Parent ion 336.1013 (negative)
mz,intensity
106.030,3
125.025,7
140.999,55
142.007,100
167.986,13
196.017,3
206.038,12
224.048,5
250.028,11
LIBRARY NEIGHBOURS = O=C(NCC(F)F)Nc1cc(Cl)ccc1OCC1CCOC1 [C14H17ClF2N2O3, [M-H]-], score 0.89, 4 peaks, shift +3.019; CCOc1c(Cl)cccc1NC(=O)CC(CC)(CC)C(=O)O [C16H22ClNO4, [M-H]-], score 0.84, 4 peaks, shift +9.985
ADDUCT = [M-H]-
FORMULA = C17H20ClNO4
FRAGMENTS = 206.038 C11H9ClNO-; 167.986 C7H3ClNO2-; 142.007 C6H5ClNO-
SMILES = O=C(O)C1CC(C(=O)Nc2cc(Cl)ccc2OC2CCCC2)C1
INSTRUMENT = Bruker timsTOF Pro 2
COLLISION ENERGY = 40 eV
CCS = 179.1
